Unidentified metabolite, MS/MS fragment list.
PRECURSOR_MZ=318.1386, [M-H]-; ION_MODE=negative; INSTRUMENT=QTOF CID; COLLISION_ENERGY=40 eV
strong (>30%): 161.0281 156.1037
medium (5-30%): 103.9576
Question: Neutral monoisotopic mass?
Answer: 319.1453
Question: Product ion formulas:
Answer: 161.0281 C6H9O3S-; 156.1037 C8H14NO2-; 103.9576 C2O3S-
Question: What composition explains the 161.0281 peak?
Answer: C6H9O3S-
Question: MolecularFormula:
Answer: C14H25NO5S
Question: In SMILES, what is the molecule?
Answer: CC(C)(C)S(=O)(=O)CC(=O)N1CCCC(CCC(=O)O)C1
